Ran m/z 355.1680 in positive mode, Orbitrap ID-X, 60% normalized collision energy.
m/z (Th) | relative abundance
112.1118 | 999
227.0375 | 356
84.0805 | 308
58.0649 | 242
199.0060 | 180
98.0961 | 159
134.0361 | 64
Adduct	[M+H]+
Formula	C17H26N2O4S
Fragments	227.0375 C10H11O4S+, 112.1118 C7H14N+, 84.0805 C5H10N+
Smiles	CCS(=O)(=O)c1ccc(OC)c(C(=O)NCC2CCCN2CC)c1
Name	Sultopride
